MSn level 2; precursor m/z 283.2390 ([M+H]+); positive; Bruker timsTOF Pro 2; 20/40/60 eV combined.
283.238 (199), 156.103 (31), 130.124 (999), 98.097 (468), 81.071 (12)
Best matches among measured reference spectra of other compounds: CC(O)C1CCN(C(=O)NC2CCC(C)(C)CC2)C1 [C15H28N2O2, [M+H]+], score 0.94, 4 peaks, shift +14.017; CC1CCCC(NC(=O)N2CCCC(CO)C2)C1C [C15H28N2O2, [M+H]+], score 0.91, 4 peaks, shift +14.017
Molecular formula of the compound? C16H30N2O2
MS2 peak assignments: 156.103 C8H14NO2+, 130.124 C7H16NO+, 98.097 C6H12N+
Top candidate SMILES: COCC1CCN(C(=O)NC2CCCCC2(C)C)CC1
